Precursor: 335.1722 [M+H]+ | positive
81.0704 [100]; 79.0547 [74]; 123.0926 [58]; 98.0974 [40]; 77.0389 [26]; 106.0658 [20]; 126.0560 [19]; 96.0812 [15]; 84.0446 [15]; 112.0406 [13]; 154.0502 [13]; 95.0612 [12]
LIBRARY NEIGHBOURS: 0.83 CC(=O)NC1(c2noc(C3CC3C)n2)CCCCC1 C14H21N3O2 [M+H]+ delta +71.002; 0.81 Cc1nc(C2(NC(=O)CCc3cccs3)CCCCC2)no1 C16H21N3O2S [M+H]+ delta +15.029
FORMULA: C16H22N4O4
GROUPS: amide; imide
SMILES: Cc1nc(C2(NC(=O)CCN3C(=O)CCC3=O)CCCCC2)no1
INSTRUMENT: Bruker timsTOF Pro 2
COLLISION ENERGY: 60 eV
CCS: 176.1
